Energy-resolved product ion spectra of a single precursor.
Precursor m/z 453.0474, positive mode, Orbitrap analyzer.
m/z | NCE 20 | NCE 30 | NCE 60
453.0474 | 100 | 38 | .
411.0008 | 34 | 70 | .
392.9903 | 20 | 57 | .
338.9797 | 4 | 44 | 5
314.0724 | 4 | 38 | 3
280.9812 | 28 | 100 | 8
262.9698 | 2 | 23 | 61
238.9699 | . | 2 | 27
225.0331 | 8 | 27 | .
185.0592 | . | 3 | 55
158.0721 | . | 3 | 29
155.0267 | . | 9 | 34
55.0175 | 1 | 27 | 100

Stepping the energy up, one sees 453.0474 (C19H22BrN2O4S+) lose its lead to 55.0175 (C3H3O+).
ADDUCT: [M+H]+
FORMULA: C19H21BrN2O4S
SMILES: COc1ccc(Br)cc1C1C(C(=O)OC(C)C)=C(C)N=C2SCCC(=O)N21
